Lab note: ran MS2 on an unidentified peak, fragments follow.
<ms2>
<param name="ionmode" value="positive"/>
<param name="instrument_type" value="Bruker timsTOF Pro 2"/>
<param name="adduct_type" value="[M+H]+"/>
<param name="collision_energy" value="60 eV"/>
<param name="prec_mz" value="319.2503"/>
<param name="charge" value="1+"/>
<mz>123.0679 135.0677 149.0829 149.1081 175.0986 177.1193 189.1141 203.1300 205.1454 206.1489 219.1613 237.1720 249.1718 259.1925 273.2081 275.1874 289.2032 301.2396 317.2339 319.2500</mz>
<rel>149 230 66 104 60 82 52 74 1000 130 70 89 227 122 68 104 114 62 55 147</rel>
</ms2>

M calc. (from [M+H]+): 319.2503 - 1.0073 = 318.2430 Da
A 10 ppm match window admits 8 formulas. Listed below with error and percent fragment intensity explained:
C15H31FN4O2 -0.3 ppm, 13%
C18H30N4O +3.3 ppm, 85%
C18H38S2 +4.8 ppm, 17%
Peak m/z 205.1454 is consistent with C11H17N4+, a subformula of C18H30N4O but not of C18H38S2.
C18H30N4O is favoured by the fragmentation data (+3.3 ppm; RDBE 6).
Going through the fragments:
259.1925 C15H23N4+, loss of C3H8O
249.1718 C13H21N4O+, loss of C5H10
205.1454 C11H17N4+, loss of C7H14O
135.0677 C6H7N4+, loss of C12H24O
123.0679 C5H7N4+, loss of C13H24O
Substructures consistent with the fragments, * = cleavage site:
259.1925 *C1(*)CCN(c2cc(N3CCCC(C)C3)ncn2)CC1
The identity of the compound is C1CCC(C)CN1c1cc(N2CCC(O)(CCC)CC2)ncn1, formula C18H30N4O.
